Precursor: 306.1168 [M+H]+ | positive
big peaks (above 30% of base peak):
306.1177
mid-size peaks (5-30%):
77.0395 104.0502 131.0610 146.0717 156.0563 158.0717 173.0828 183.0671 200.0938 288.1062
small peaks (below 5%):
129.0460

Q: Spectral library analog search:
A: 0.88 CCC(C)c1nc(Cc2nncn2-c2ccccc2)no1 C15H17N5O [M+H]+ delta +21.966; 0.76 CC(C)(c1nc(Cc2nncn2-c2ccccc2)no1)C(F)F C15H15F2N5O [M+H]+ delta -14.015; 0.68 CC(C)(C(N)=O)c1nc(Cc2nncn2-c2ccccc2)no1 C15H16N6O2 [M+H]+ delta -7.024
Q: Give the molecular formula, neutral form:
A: C14H13F2N5O
Q: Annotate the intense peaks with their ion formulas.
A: 288.1062 C14H12F2N5+; 158.0717 C9H8N3+; 146.0717 C8H8N3+; 131.0610 C5H8FN2O+; 129.0460 C5H6FN2O+
Q: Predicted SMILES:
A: n1ncn(-c2ccccc2)c1Cc1noc(CCC(F)F)n1
Q: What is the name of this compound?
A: 5-(3,3-difluoropropyl)-3-[(4-phenyl-4H-1,2,4-triazol-3-yl)methyl]-1,2,4-oxadiazole
Q: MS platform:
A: Bruker timsTOF Pro 2
Q: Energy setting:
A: stepped 20/40/60 eV
Q: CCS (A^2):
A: 168.5
